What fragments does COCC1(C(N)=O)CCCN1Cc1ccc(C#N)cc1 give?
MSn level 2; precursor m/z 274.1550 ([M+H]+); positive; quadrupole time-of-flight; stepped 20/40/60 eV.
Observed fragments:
229.134:100[C14H17N2O+] 116.050:73[C8H6N+] 89.039:18[C7H5+] 242.129:10[C14H16N3O+] 274.156:9[C15H20N3O2+] 225.103:3[C14H13N2O+] 197.108:2[C13H13N2+]
Collision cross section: 165.5
